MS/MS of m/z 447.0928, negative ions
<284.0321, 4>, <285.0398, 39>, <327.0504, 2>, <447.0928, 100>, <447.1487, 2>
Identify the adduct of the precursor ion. [M-H]-
Based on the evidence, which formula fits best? C21H20O11
Write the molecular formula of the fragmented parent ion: C21H19O11-
Main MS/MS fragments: 285.0398 C15H9O6-, 284.0321 C15H8O6-
Ontology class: Phenylpropanoids and polyketides > Flavonoids > Flavonoid glycosides
Origin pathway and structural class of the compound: Shikimates and Phenylpropanoids / Flavonoids
Please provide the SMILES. O=c1c(O)c(-c2ccc(O)cc2)oc2cc(OC3OC(CO)C(O)C(O)C3O)cc(O)c12
Instrument: Orbitrap ID-X
Collision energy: 20% (normalized)
